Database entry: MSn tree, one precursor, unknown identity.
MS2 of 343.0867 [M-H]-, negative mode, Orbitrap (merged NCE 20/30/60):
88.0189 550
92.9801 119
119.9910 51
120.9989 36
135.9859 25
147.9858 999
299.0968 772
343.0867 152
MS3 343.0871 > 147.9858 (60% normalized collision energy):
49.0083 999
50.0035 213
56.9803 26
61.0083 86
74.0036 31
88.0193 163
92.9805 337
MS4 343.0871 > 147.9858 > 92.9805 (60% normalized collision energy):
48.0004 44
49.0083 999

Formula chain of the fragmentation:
C16H15N4O3S- -(C9H13N3O2)-> C7H2NOS- -(C2HNO)-> C5HS-
FORMULA: C16H16N4O3S
SMILES: C1(N(Cc2ccnn2C)C(=O)c2cc3scc(C(=O)O)c3[nH]2)CC1
